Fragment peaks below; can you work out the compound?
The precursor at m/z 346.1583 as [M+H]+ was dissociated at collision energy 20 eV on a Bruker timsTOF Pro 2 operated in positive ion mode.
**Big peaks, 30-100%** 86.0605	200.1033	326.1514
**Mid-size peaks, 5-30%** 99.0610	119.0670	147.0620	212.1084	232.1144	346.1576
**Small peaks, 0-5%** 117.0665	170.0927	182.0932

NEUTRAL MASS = 345.1500
PRECURSOR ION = C15H22F2N3O4+
FRAGMENTS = 326.1514 C15H21FN3O4+; 200.1033 C8H14N3O3+; 86.0605 C4H8NO+
NEUTRAL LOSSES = FH (hydrogen fluoride) to 326.1514
FORMULA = C15H21F2N3O4
RDBE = 6
GROUPS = amide, methoxy, morpholine
SMILES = COCc1nc(C2COCCN2C(=O)C2CCCC(F)(F)C2)no1
